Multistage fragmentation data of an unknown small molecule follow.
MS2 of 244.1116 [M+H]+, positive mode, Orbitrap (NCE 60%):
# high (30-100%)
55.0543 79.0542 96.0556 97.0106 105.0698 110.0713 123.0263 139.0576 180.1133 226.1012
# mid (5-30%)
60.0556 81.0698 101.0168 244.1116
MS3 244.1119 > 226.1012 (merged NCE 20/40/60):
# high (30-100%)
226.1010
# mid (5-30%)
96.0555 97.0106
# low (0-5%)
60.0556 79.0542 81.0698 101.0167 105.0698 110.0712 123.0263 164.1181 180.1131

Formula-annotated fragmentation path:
C10H18N3O2S+ -(H2O)-> C10H16N3OS+
- Suggest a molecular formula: C10H17N3O2S
- Class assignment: Biotin and derivatives
- Translate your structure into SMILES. OC(=O)CCCCC1SCC2NC(N)=NC21
